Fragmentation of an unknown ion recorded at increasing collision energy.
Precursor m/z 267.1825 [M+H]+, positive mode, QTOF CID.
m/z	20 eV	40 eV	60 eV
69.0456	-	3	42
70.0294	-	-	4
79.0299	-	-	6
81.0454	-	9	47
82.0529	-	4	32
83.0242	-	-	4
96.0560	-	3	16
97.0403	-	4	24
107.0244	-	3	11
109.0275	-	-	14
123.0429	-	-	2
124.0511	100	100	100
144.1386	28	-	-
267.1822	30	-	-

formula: C13H22N4O2
smiles: CC(C)CC1COCCN1C(=O)Nc1cnn(C)c1
